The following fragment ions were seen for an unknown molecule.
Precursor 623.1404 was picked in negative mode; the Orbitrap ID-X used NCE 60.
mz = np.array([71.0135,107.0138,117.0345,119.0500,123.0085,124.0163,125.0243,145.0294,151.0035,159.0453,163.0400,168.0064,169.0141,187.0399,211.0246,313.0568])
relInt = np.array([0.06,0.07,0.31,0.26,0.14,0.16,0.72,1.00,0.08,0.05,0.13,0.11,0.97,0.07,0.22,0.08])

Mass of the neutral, [M-H]- basis: 623.1404 + 1.0073 = 624.1477 Da
Tolerance 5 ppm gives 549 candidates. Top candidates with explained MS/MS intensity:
C29H30F2O11S 0.0 ppm, 100%
C23H29F5O14 -0.1 ppm, 100%
C31H28O14 -0.4 ppm, 100%
Tie-break: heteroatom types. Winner C31H28O14 (-0.4 ppm, RDBE 18); runner-up C23H29F5O14 needs more element kinds.
Product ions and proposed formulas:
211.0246 C9H7O6-, loss of C22H20O8
169.0141 C7H5O5-, loss of C24H22O9; gallate
163.0400 C9H7O3-, loss of C22H20O11; coumarate
145.0294 C9H5O2-, loss of C22H22O12
125.0243 C6H5O3-, loss of C25H22O11
124.0163 C6H4O3-, loss of C25H23O11
123.0085 C6H3O3-, loss of C25H24O11
119.0500 C8H7O-, loss of C23H20O13
117.0345 C8H5O-, loss of C23H22O13
Conclusion: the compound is O=C(C=Cc1ccc(O)cc1)OCC1OC(OC(=O)c2cc(O)c(O)c(O)c2)C(OC(=O)C=Cc2ccc(O)cc2)C(O)C1O, formula C31H28O14.
Compound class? Phenylpropanoids and polyketides / Tannins
